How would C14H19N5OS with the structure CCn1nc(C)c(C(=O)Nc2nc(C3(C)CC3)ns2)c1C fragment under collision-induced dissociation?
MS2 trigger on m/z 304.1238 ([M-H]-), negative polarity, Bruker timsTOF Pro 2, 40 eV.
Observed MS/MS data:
191.094 100
163.063 17
123.093 6 C7H11N2-
95.062 6 C5H7N2-
Collision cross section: 181.4
